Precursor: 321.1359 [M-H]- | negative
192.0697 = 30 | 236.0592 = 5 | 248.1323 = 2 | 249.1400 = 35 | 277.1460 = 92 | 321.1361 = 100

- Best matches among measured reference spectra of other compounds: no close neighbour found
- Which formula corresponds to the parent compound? C18H18N4O2
- Assigned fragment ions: 277.1460 C17H17N4-
- Can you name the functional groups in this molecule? carboxylic acid, benzene ring, pyridine
- SMILES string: CC(C)(C)n1cc(C=Cc2ccc3cc(C(=O)O)ccc3n2)nn1
- Exam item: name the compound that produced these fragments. 2-[2-(1-tert-butyl-1H-1,2,3-triazol-4-yl)ethenyl]quinoline-6-carboxylic acid
- Instrument: Bruker timsTOF Pro 2
- Collision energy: 20 eV
- CCS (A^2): 200.5
